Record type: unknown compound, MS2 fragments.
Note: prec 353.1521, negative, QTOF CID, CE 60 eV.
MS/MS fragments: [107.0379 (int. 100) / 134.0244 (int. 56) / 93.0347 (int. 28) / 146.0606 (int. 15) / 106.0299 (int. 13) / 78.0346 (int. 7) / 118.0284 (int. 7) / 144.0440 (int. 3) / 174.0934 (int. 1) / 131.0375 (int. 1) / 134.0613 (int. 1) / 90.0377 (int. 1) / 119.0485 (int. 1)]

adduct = [M-H]-
neutral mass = 354.1580
precursor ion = C20H21N2O4-
fragments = 146.0606 C9H8NO-; 144.0440 C9H6NO-; 134.0244 C7H4NO2-; 118.0284 C7H4NO-; 107.0379 C6H5NO-; 106.0299 C6H4NO-; 93.0347 C6H5O-; 78.0346 C5H4N-
formula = C20H22N2O4
rdbe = 11
groups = carboxylic acid; amide; phenol; tertiary amine; benzene ring; piperidine
smiles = c1cccc(CN2CCCCC2C(=O)Nc2ccc(O)c(C(=O)O)c2)c1
